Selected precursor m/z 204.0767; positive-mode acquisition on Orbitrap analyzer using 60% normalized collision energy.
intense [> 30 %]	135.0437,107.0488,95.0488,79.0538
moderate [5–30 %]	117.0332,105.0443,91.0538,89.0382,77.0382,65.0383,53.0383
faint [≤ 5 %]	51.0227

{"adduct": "[M+H]+", "formula": "C10H9N3O2", "smiles": "O=C(O)c1cccc(Cn2cncn2)c1"}
